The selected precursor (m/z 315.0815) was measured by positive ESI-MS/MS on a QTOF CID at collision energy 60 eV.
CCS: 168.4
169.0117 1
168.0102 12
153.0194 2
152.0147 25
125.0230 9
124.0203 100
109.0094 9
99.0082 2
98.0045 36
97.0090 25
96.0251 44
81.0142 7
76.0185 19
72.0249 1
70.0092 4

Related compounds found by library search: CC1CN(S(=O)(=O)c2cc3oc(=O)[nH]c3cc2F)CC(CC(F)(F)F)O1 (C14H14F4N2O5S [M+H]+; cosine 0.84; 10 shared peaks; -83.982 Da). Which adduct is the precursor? [M+H]+. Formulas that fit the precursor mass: C11H9F3N6O2 (+1.0 ppm), C13H15FN2O4S (+1.8 ppm), C9H14N8OS2 (+3.3 ppm), C11H17F2O6P (+3.6 ppm), C8H16ClFN6O2S (+4.5 ppm); 69 CHNOPSFCl formulas within 10 ppm. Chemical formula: C13H15FN2O4S. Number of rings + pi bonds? 7. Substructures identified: sulfonamide, benzene ring, aryl fluoride. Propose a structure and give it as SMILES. Fc1cc2[nH]c(=O)oc2cc1S(=O)(=O)N1CC(C)(CC)C1. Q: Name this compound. 6-[(3-ethyl-3-methylazetidin-1-yl)sulfonyl]-5-fluoro-2,3-dihydro-1,3-benzoxazol-2-one.
